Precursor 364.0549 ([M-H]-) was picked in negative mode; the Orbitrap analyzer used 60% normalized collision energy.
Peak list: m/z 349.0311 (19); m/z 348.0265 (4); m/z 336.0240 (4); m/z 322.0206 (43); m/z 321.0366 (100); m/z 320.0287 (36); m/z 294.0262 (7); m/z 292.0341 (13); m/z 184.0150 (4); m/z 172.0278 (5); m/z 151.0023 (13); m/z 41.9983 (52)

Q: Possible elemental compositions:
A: C13H23Cl2F2NS2 (+1.3 ppm), C19H12FN3O2S (-3.4 ppm), C13H11N5O8 (+3.9 ppm), C11H13F2N5O5S (+4.5 ppm); 73 CHNOPSFCl formulas within 5 ppm
Q: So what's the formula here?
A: C19H12FN3O2S
Q: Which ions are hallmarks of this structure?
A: 41.9983 = cyanate
Q: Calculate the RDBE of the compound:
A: 15
Q: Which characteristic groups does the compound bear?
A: benzene ring, thiophene, aryl fluoride
Q: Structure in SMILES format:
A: CC1=NN=C(c2cc3c(F)cccc3s2)c2cc3oc(=O)[nH]c3cc2C1
Q: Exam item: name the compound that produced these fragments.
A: Afizagabar
